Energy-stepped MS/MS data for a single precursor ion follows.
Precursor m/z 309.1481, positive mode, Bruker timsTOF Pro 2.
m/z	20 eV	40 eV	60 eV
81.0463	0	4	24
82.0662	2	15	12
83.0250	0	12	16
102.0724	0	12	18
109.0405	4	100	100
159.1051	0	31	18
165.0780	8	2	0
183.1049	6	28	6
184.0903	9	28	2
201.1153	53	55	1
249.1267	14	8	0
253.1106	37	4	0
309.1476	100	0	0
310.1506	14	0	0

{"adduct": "[M+H]+", "fragments": "249.1267 C11H14FN6+; 201.1153 C8H14FN4O+; 184.0903 C8H11FN3O+; 183.1049 C8H12FN4+; 159.1051 C6H12FN4+; 102.0724 C5H9FN+; 82.0662 C5H8N+", "formula": "C13H17FN6O2", "smiles": "Cc1nc(C(=O)NCC2CC(F)CN2c2nnc(C)o2)c[nH]1"}
